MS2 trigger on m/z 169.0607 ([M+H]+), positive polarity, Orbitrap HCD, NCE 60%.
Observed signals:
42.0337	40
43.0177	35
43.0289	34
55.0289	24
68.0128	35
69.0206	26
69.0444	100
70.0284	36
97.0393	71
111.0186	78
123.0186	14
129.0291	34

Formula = C7H8N2O3
Groups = carboxylic acid; pyrazole
Smiles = O=C(O)c1cnn2c1OCCC2
Name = 6,7-DIHYDRO-5H-PYRAZOLO[5,1-B][1,3]OXAZINE-3-CARBOXYLIC ACID
